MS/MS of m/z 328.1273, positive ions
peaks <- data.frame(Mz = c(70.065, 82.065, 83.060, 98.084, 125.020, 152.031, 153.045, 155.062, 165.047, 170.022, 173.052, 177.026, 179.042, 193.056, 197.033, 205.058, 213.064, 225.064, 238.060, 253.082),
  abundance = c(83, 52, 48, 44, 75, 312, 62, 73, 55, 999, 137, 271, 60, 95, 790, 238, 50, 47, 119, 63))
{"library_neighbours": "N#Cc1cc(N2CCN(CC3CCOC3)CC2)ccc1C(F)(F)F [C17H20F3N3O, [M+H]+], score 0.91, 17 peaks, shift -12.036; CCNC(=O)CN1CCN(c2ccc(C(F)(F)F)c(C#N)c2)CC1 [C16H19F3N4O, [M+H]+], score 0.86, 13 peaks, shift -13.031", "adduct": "[M+H]+", "candidate_formulas": "C15H16F3N3O2 (+1.7 ppm), C12H23ClFN3O2S (+5.1 ppm), C11H23Cl2N5O2 (-8.7 ppm); 52 CHNOPSFCl formulas within 10 ppm", "formula": "C15H16F3N3O2", "fragments": "205.058 C11H7F2N2+, 197.033 C9H4F3N2+, 193.056 C10H7F2N2+, 177.026 C9H3F2N2+, 170.022 C8H3F3N+, 152.031 C8H4F2N+, 125.020 C7H3F2+, 70.065 C4H8N+", "groups": "amide, methoxy, aniline nitrogen, nitrile, benzene ring, piperazine, trifluoromethyl", "smiles": "COCC(=O)N1CCN(c2ccc(C#N)cc2C(F)(F)F)CC1", "name": "4-[4-(2-methoxyacetyl)piperazin-1-yl]-3-(trifluoromethyl)benzonitrile", "instrument": "Bruker timsTOF Pro 2", "collision_energy": "60 eV", "ccs": "173.0"}
